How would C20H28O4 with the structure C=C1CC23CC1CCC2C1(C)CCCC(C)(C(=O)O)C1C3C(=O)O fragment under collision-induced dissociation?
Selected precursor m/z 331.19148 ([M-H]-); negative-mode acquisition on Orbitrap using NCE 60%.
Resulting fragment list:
INTENSE (>30%): [201.12768 [C14H17O-],269.19022 [C19H25O-],287.20017 [C19H27O2-],313.17939 [C20H25O3-],331.18949 [C20H27O4-]]
